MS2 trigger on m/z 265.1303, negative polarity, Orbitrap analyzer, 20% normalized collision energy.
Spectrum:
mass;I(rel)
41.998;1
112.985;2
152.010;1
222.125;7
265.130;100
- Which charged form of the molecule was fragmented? [M-H]-
- What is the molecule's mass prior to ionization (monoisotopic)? 266.1379
- Candidate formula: C12H18N4O3
- Main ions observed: 222.125 C11H16N3O2-
- Structure, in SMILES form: c1(=O)[nH]c(=O)[nH]c(C(=O)N(C)C2CCCCC2)c1N
